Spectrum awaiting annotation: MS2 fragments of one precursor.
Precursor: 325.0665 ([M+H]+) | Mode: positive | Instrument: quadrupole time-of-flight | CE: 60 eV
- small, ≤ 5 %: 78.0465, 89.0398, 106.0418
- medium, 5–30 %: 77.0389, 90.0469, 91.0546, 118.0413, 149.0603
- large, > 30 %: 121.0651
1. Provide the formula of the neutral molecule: C14H13FN2O4S
2. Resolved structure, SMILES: COC(=O)c1ccc(CS(=O)(=O)Nc2ncccc2F)cc1
